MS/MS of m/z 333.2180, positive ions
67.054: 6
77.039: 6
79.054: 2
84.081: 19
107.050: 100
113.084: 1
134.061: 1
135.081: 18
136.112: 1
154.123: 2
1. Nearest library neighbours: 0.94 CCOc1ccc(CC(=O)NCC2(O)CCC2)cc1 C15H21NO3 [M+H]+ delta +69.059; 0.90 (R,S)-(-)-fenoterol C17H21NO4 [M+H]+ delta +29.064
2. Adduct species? [M+H]+
3. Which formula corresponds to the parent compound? C19H28N2O3
4. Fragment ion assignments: 135.081 C9H11O+; 107.050 C7H7O+; 84.081 C5H10N+; 77.039 C6H5+; 67.054 C5H7+
5. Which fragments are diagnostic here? 107.050 = hydroxybenzyl, 77.039 = phenyl
6. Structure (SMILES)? CCOc1ccc(CC(=O)NC2CCCC2N2CCC(O)C2)cc1
7. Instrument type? Bruker timsTOF Pro 2
8. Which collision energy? 60 eV
9. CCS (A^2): 187.6
